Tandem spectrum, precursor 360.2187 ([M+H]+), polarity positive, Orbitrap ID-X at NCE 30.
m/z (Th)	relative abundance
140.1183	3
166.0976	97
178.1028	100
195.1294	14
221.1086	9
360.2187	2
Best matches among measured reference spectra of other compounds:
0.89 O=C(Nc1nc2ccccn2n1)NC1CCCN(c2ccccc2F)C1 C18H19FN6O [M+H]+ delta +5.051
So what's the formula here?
C19H26FN5O
Please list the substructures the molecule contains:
aniline nitrogen; urea; benzene ring; piperidine; pyrazole; aryl fluoride
Any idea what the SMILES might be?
CCn1nc(C)c(NC(=O)NC2CCCN(c3ccccc3F)C2)c1C
